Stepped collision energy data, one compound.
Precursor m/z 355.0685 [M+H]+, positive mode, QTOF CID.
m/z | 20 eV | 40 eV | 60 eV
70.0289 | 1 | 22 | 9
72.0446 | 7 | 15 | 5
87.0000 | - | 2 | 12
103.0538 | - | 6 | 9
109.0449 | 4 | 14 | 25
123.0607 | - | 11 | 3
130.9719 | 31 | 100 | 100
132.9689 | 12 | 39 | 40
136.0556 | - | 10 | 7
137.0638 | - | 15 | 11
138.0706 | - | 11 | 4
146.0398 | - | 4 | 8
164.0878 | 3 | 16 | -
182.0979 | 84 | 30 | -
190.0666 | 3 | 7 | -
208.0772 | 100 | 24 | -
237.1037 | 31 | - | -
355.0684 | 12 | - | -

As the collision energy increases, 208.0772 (C11H11FNO2+) gives way to 130.9719 (C5H4ClS+) as the dominant ion.
{"formula": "C16H16ClFN2O2S", "smiles": "O=C(NCc1ccc(Cl)s1)N1CCOC(c2ccc(F)cc2)C1"}
